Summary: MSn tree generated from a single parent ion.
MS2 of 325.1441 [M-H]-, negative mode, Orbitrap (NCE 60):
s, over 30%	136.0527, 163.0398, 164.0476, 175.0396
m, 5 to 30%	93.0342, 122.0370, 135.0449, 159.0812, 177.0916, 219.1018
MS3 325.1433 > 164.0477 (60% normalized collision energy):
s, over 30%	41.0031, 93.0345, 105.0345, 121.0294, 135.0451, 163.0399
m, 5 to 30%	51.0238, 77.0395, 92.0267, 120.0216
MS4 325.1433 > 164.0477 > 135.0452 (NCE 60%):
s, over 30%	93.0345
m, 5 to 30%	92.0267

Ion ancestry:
C20H21O4- -(C11H13O)-> C9H8O3- -(CHO)-> C8H7O2-
formula	C20H22O4
class	Phenylpropanoids and polyketides > Linear 1,3-diarylpropanoids > Chalcones and dihydrochalcones
smiles	CC(C)=CCc1c(O)ccc(C(=O)CCc2ccc(O)cc2)c1O
